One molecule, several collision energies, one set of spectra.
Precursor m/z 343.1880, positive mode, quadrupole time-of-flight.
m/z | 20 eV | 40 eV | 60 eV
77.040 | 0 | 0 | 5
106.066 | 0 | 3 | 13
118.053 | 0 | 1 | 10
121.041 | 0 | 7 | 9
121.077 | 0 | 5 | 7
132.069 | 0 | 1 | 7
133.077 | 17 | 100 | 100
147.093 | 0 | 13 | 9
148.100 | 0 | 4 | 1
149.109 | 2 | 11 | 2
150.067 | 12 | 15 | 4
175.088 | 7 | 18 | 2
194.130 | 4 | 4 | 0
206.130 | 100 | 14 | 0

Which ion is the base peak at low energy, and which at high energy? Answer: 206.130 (C11H16N3O+) and 133.077 (C8H9N2+), respectively.
adduct: [M+H]+
fragments: 206.130 C11H16N3O+; 175.088 C10H11N2O+; 150.067 C7H8N3O+; 149.109 C9H13N2+; 147.093 C9H11N2+; 133.077 C8H9N2+; 106.066 C7H8N+
formula: C17H22N6O2
smiles: Cc1ccc(C(=O)NCC2CCC(=O)N(C)C2c2cnn(C)c2)nn1
name: 6-methyl-N-{[(2S,3R)-1-methyl-2-(1-methyl-1H-pyrazol-4-yl)-6-oxopiperidin-3-yl]methyl}pyridazine-3-carboxamide
